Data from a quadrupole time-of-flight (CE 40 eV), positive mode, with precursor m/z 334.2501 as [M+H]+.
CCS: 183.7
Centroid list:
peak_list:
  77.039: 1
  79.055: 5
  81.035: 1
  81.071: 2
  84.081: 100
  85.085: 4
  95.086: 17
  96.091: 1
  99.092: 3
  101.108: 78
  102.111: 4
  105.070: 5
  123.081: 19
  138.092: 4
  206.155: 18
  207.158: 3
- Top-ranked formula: C19H31N3O2
- Determine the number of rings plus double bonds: 6
- Connectivity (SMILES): CN1CCN(C(=O)C2(NC(=O)C3CC3C3CCC3)CCCC2)CC1
- What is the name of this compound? 2-cyclobutyl-N-[1-(4-methylpiperazine-1-carbonyl)cyclopentyl]cyclopropane-1-carboxamide
